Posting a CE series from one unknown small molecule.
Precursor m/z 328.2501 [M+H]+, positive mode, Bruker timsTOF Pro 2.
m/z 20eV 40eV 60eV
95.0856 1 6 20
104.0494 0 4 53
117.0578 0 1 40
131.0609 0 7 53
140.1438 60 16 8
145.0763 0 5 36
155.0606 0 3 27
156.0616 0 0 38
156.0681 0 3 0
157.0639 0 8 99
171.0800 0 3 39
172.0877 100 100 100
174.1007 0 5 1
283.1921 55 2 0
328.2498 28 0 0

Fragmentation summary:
283.1921 C17H23N4+; 172.0877 C10H10N3+; 171.0800 C10H9N3+; 157.0639 C9H7N3+; 155.0606 C10H7N2+; 140.1438 C9H18N+; 95.0856 C7H11+
What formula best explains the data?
C19H29N5
Annotated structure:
CN(C)C1(CNCc2cn(C)nc2-c2ccncc2)CCCCC1
